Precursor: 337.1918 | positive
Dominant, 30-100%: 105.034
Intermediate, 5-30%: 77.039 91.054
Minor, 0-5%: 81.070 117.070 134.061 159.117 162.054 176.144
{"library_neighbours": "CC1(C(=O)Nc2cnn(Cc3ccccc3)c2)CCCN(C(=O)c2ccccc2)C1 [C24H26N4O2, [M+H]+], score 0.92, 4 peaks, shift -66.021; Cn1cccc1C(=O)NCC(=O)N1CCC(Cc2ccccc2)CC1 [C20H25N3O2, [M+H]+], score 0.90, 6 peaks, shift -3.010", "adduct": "[M+H]+", "formula": "C21H24N2O2", "fragments": "105.034 C7H5O+, 91.054 C7H7+, 77.039 C6H5+", "smiles": "O=C(CNC(=O)c1ccccc1)NC1CCC(c2ccccc2)CC1", "instrument": "Bruker timsTOF Pro 2", "collision_energy": "40 eV", "ccs": "194.1"}
